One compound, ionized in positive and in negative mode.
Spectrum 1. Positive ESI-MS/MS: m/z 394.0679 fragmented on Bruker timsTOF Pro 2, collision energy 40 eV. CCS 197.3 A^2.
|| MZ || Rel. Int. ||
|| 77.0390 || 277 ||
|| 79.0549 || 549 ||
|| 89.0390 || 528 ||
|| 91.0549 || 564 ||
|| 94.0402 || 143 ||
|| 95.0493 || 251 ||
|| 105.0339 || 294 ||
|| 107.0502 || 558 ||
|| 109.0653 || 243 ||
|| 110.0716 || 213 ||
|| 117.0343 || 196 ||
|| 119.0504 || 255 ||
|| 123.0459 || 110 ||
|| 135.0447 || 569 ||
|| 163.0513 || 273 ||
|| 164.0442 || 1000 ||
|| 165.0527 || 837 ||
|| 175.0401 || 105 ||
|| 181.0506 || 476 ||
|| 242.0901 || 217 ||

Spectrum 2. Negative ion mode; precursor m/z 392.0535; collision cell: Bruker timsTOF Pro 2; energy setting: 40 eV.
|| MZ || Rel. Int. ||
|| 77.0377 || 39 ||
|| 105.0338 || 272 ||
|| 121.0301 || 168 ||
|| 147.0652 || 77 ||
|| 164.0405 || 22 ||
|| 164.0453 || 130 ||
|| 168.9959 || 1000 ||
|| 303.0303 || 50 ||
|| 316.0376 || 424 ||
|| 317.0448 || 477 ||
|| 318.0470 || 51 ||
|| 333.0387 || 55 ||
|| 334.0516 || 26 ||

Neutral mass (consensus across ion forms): 393.0606 from 394.0679 as [M+H]+, 393.0608 from 392.0535 as [M-H]-
formula: C14H14F3N3O5S
fragments: from the [M+H]+ precursor, 164.0442 C5H5F3N3+, 109.0653 C7H9O+, 105.0339 C7H5O+, 89.0390 C7H5+, 77.0390 C6H5+
smiles: COc1ccc(CC(=O)O)cc1S(=O)(=O)Nc1cn(C)nc1C(F)(F)F
